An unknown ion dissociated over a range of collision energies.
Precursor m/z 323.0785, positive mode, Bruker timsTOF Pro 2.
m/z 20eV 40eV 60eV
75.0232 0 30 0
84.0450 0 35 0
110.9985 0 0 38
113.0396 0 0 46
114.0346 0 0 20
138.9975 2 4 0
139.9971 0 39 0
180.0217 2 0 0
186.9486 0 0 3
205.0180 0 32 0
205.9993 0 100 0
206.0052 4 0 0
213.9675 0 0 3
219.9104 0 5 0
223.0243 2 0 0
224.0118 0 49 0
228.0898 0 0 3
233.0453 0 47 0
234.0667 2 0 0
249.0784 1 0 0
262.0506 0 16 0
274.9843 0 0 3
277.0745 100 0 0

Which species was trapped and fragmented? [M+H]+. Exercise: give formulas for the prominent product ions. 277.0745 C14H14ClN2O2+; 262.0506 C13H11ClN2O2+; 233.0453 C12H10ClN2O+; 205.9993 C10H5ClNO2+; 205.0180 C10H6ClN2O+; 114.0346 C8H4N+; 110.9985 C6H4Cl+; 84.0450 C4H6NO+. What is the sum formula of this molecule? C15H15ClN2O4. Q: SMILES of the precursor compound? CC(C)C(NC(=O)c1cc(-c2cccc(Cl)c2)on1)C(=O)O.
